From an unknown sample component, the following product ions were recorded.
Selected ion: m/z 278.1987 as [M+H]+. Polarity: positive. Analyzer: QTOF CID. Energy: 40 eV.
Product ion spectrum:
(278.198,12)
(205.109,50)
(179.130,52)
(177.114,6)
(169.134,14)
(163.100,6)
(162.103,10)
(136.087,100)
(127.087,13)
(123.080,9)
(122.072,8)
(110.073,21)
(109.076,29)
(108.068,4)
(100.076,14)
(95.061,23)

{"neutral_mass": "277.1903", "precursor_ion": "C14H24N5O+", "formula": "C14H23N5O", "rdbe": "6", "groups": "aniline nitrogen; urea; piperazine; pyrimidine", "smiles": "Cc1nccc(N2CCN(C(=O)N(C)C(C)C)CC2)n1"}
